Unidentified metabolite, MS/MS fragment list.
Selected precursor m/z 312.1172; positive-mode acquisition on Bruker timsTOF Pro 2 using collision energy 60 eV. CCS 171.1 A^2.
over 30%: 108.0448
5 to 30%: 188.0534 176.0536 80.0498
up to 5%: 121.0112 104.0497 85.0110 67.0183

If [M+H]+ is correct, the neutral compound is 312.1172 - 1.0073 = 311.1099 Da.
formula_candidates=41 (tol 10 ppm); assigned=C17H17N3OS; error=+2.2 ppm; rdbe=11
Diagnostic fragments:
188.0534 C11H10NS+, loss of C6H8N2O
176.0536 C10H10NS+, loss of C7H8N2O
108.0448 C6H6NO+, loss of C11H12N2S
80.0498 C5H6N+, loss of C12H12N2OS
Rough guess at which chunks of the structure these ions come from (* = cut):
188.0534 *CCc1csc(-c2ccccc2)n1
176.0536 *Cc1csc(-c2ccccc2)n1
108.0448 *C(=O)c1cc[nH]c1C
80.0498 *c1cc[nH]c1C
All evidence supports C17H17N3OS with the connectivity N(CCc1csc(-c2ccccc2)n1)C(=O)c1cc[nH]c1C.
